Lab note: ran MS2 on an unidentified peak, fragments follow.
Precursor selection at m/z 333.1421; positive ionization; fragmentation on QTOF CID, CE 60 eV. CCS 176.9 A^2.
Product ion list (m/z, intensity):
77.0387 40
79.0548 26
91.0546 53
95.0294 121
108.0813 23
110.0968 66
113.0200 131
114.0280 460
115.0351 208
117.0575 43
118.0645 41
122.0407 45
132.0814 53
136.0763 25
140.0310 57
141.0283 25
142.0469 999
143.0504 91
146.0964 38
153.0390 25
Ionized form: [M+H]+. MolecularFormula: C18H18F2N2O2. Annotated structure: C#CC1CCCN(C(=O)C2CC(=O)N(c3ccc(F)c(F)c3)C2)C1. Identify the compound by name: 1-(3,4-difluorophenyl)-4-(3-ethynylpiperidine-1-carbonyl)pyrrolidin-2-one.
